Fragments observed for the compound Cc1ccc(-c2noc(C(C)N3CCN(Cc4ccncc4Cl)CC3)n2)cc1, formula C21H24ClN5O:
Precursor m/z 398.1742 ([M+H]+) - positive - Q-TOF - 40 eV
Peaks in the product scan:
84.0817 / 25 C5H10N+
97.0767 / 3 C5H9N2+
112.1000 / 12 C6H12N2+
126.0110 / 7 C6H5ClN+
169.0534 / 3 C8H10ClN2+
181.0533 / 58 C9H10ClN2+
195.0692 / 3 C10H12ClN2+
203.1425 / 3
223.0879 / 3
238.1112 / 100 C12H17ClN3+
Ion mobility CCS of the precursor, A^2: 198.6
